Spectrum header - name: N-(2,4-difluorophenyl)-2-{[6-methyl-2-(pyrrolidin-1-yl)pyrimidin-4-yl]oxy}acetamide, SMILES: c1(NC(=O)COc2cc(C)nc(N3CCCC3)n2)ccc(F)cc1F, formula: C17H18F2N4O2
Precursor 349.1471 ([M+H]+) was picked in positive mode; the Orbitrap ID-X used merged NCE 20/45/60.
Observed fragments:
180.1131 <100> <C9H14N3O+>, 349.1469 <80> <C17H19F2N4O2+>, 162.1024 <13> <C9H12N3+>, 84.0442 <12>, 220.1082 <6> <C11H14N3O2+>, 97.0759 <6> <C5H9N2+>, 142.0462 <6> <C7H6F2N+>, 138.0662 <4> <C6H8N3O+>
